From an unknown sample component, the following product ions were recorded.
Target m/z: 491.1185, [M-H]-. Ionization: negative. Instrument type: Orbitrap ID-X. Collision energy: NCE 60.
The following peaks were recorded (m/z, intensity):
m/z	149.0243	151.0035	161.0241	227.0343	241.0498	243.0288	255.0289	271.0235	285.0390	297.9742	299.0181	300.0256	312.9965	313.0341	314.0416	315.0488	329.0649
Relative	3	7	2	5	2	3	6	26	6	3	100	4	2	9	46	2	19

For [M-H]- the neutral molecule weighs 491.1185 + 1.0073 = 492.1258.
Within 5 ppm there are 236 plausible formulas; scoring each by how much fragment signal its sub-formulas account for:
C22H19F3N4O6 +0.2 ppm, 97%
C20H16N10O6 +0.7 ppm, 98%
C24H25FO8S +0.7 ppm, 100%
C23H24O12 -2.0 ppm, 100%
Coverage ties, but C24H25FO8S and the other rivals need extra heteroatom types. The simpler C23H24O12 is right (-2.0 ppm; RDBE 12).
Major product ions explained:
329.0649 C17H13O7-, loss of an anhydrohexose (C6H10O5)
314.0416 C16H10O7-, loss of C7H13O5
313.0341 C16H9O7-, loss of C7H14O5
285.0390 C15H9O6-, loss of C8H14O6
271.0235 C14H7O6-, loss of C9H16O6
243.0288 C13H7O5-, loss of C10H16O7
151.0035 C7H3O4-, loss of C16H20O8; flavonoid A-ring RDA ion (1,3A-)
Ontology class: Phenylpropanoids and polyketides > Flavonoids > Flavonoid glycosides
Usual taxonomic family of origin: Poaceae
The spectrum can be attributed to Tricin 5-glucoside, C23H24O12, COc1cc(-c2cc(=O)c3c(OC4OC(CO)C(O)C(O)C4O)cc(O)cc3o2)cc(OC)c1O.
Why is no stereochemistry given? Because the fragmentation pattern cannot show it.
